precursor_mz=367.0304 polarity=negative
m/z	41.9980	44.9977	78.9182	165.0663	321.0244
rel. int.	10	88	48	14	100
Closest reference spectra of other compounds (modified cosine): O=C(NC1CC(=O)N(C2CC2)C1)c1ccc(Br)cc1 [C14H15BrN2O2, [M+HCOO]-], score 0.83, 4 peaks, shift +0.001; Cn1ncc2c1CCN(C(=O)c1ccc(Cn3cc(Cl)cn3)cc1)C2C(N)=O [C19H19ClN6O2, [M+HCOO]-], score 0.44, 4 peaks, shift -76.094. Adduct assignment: [M+HCOO]-. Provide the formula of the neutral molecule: C14H15BrN2O2. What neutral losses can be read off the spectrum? CH2O2 (formic acid from the adduct) to 321.0244. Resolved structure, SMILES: Cn1cccc1C(O)CNC(=O)c1ccccc1Br. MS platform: Orbitrap ID-X. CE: merged NCE 15/20/60.
